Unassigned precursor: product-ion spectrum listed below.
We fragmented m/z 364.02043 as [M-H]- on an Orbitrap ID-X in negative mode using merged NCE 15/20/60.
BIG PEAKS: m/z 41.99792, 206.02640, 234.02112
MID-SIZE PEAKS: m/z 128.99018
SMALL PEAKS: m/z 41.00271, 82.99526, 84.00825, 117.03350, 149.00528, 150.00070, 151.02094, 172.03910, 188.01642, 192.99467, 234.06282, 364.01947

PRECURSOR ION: C17H12ClFNO3S-
FRAGMENTS: 84.00825 C3H2NO2-; 41.99792 CNO-
FORMULA: C17H13ClFNO3S
SMILES: O=C(NCC(O)c1ccc(-c2ccsc2)o1)c1c(F)cccc1Cl
